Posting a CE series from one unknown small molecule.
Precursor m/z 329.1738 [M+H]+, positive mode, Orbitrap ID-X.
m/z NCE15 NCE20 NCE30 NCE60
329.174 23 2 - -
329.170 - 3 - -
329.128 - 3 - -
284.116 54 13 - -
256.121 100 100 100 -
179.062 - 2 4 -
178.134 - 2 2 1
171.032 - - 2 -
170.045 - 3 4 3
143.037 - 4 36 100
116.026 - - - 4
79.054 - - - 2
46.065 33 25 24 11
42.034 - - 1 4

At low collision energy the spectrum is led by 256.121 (C12H19ClN3O+); at high energy, 143.037 (C6H8ClN2+) takes over.
Fragment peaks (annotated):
284.116 C13H19ClN3O2+; 256.121 C12H19ClN3O+; 143.037 C6H8ClN2+; 46.065 C2H8N+
Which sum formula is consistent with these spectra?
C15H25ClN4O2
Please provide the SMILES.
Cc1nn(CC(=O)NC(CC(C)C)C(=O)N(C)C)c(C)c1Cl
